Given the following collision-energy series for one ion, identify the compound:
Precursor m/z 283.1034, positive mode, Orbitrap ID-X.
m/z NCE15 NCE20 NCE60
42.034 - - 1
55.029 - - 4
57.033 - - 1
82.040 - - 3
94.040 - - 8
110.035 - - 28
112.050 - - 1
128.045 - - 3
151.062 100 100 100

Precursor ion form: [M+H]+. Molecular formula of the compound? C11H14N4O5. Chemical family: Nucleosides, nucleotides, and analogues > Purine nucleosides. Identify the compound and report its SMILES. Cn1cnc2c(ncn2C2OC(CO)C(O)C2O)c1=O. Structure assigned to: 1-Methylinosine.
